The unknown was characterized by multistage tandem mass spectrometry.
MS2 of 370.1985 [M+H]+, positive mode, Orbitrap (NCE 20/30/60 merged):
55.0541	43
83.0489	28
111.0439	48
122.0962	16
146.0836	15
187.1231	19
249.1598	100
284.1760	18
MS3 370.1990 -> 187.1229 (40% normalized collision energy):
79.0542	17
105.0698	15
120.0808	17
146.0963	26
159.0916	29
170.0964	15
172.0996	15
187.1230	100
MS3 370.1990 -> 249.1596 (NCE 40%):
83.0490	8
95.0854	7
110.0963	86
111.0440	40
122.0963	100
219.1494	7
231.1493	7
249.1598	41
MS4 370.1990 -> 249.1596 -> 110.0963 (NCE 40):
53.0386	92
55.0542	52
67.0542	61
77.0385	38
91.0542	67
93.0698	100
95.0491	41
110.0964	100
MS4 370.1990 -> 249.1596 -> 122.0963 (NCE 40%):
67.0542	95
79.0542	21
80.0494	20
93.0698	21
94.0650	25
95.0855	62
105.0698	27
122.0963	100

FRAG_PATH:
C18H24N7O2+ -(C6H9N5O2)-> C12H15N2+
C18H24N7O2+ -(C4H3N5)-> C14H21N2O2+ -(C7H9NO2)-> C7H12N+
C18H24N7O2+ -(C4H3N5)-> C14H21N2O2+ -(C6H9NO2)-> C8H12N+
- Molecular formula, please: C18H23N7O2
- Structure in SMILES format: O=C(NCC12CCCC1CN(c1ccc3nnnn3n1)C2)C1=CCOCC1
